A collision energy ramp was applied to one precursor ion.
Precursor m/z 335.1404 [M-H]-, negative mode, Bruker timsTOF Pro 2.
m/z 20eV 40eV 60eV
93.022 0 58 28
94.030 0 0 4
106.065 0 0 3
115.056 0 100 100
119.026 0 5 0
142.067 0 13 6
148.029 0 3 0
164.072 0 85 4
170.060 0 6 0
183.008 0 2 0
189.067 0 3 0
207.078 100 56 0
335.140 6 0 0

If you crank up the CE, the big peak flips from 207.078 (C10H11N2O3-) to 115.056 (C9H7-).
Question: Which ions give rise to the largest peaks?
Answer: 207.078 C10H11N2O3-, 164.072 C9H10NO2-, 142.067 C10H8N-, 115.056 C9H7-, 93.022 C5H3NO-
Question: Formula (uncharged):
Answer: C20H20N2O3
Question: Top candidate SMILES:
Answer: O=C(NC1C2Cc3ccccc3C21)c1ccnc(OC2CCOC2)c1
